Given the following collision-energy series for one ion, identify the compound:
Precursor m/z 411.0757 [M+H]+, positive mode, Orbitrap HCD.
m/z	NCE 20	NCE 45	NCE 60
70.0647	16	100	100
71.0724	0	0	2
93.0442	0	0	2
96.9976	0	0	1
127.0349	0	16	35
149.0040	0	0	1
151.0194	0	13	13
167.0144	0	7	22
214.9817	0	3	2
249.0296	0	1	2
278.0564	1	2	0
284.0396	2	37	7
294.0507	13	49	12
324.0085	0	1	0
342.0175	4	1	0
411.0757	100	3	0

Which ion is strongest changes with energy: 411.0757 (C17H17F2N4O2S2+) at the low end, 70.0647 (C4H8N+) at the high end.
FRAGMENTS: 284.0396 C10H12N4O2S2+; 127.0349 C7H5F2+; 70.0647 C4H8N+
FORMULA: C17H16F2N4O2S2
NAME: 1-[(3-{[(3,5-DIFLUOROPHENYL)METHYL]SULFANYL}-[1,2,4]TRIAZOLO[4,3-A]PYRIDIN-8-YL)SULFONYL]PYRROLIDINE
SMILES: O=S(=O)(c1cccn2c(SCc3cc(F)cc(F)c3)nnc12)N1CCCC1
